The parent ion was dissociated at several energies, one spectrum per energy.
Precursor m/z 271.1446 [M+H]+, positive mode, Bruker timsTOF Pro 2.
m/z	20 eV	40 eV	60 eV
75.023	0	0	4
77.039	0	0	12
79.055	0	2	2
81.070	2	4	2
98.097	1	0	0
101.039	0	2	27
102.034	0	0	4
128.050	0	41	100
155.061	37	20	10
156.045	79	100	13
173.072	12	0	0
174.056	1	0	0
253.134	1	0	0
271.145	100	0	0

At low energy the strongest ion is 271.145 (C16H19N2O2+), but at high energy 128.050 (C9H6N+) outgrows it.
Q: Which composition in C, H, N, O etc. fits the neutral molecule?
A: C16H18N2O2
Q: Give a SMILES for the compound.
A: O=C(NC1CCC(O)CC1)c1cccc2cccnc12
Q: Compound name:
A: N-(4-hydroxycyclohexyl)quinoline-8-carboxamide
